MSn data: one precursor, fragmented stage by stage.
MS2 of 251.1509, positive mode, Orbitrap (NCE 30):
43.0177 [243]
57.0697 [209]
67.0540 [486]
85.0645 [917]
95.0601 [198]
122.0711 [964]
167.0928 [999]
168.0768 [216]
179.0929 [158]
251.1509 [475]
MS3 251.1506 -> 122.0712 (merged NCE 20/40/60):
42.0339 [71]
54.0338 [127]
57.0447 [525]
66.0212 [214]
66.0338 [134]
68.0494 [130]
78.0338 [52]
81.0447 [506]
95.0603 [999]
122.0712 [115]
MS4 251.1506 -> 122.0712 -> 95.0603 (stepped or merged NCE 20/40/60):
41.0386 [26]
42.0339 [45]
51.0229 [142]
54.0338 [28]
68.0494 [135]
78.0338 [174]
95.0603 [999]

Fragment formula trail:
C12H19N4O2+ -(C6H11NO2)-> C6H8N3+ -(CHN)-> C5H7N2+
Ion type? [M+H]+
So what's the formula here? C12H18N4O2
Enter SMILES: c1(NC)nc(C)cc(C(=O)NCC2CCCO2)n1
